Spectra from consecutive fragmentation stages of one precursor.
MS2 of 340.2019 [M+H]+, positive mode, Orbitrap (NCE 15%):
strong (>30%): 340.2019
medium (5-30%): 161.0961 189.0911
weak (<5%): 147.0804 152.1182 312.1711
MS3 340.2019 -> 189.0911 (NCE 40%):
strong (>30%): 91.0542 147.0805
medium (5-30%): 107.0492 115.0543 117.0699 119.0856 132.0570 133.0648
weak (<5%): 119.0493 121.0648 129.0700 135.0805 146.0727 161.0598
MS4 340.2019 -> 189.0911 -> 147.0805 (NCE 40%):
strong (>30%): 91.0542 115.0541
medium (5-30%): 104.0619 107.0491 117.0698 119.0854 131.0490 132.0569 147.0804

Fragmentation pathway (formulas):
C20H26N3O2+ -(C8H13N3)-> C12H13O2+ -(C2H2O)-> C10H11O+
FORMULA	C20H25N3O2
SMILES	COc1ccc(C2(C(=O)N3CCC(c4cnn(C)c4)C3)CCC2)cc1
